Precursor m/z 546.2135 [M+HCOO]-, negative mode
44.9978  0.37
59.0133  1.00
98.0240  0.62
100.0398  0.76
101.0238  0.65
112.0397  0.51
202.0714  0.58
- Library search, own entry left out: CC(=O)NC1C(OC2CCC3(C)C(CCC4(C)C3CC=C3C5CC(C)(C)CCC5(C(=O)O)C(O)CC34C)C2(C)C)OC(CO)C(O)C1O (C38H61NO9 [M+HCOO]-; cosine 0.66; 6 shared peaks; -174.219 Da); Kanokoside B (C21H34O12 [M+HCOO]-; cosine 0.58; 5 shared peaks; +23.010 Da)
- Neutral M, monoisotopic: 501.2170
- Which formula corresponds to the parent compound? C18H35N3O13
- How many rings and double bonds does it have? 3
- Which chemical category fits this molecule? Organic oxygen compounds > Organooxygen compounds > Carbohydrates and carbohydrate conjugates
- Give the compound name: D-Glucosaminide
- Predicted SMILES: NC1C(OC2C(CO)OC(OC3C(CO)OC(O)C(N)C3O)C(N)C2O)OC(CO)C(O)C1O
- Where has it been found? Mycosphaerella pinodes
- Instrument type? Orbitrap ID-X
- Which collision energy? 60% (normalized)
